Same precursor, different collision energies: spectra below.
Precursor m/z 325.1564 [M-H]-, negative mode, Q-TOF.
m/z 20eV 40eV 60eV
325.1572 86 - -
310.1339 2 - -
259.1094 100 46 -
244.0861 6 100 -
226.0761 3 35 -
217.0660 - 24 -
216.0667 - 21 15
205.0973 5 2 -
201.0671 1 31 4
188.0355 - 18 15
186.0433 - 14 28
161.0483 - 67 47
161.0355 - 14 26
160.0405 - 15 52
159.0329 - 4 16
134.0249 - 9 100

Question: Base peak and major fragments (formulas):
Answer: 259.1094 C14H15N2O3-, 244.0861 C13H12N2O3-, 226.0761 C13H10N2O2-, 216.0667 C12H10NO3-, 201.0671 C11H9N2O2-, 188.0355 C10H6NO3-, 186.0433 C10H6N2O2-, 161.0483 C9H7NO2-
Question: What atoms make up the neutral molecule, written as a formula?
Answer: C19H22N2O3
Question: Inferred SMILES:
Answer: c1c(OC)ccc(NC(=O)C2CC3C=CC2C3)c1C(=O)NC1CC1
Question: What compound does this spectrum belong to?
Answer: N-[2-(cyclopropylcarbamoyl)-4-methoxyphenyl]bicyclo[2.2.1]hept-5-ene-2-carboxamide
